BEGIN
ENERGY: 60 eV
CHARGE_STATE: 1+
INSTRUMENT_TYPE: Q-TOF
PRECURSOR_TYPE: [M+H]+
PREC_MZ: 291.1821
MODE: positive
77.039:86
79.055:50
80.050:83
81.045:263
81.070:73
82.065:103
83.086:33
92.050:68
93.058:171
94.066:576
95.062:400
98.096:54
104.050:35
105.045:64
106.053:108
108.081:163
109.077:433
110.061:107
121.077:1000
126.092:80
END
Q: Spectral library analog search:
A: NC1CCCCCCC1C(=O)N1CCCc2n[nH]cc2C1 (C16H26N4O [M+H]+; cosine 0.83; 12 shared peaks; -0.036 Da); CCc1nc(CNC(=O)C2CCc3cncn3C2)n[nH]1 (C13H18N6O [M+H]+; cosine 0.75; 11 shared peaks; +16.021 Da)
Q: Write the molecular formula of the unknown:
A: C15H22N4O2
Q: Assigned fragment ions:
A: 121.077 C7H9N2+, 109.077 C6H9N2+, 108.081 C7H10N+, 106.053 C6H6N2+, 95.062 C5H7N2+, 94.066 C6H8N+, 93.058 C6H7N+, 81.045 C4H5N2+
Q: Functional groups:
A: amide, lactam, pyrazole
Q: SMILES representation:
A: CCC1CC(C(=O)N2CCCc3n[nH]cc3C2)CC(=O)N1
